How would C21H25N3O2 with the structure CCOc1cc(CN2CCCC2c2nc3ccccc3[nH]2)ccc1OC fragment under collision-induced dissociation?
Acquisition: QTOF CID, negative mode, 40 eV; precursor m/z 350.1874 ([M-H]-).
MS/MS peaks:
ProductMz	Relative intensity (%)	label
130.054	50	C8H6N2-
131.062	100	C8H7N2-
133.017	27
134.025	40
136.041	45
143.061	93	C9H7N2-
157.078	30	C10H9N2-
161.049	33	C9H7NO2-
162.056	59	C9H8NO2-
184.088	47	C11H10N3-
306.125	62	C18H16N3O2-
350.188	31	C21H24N3O2-
CCS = 187.9
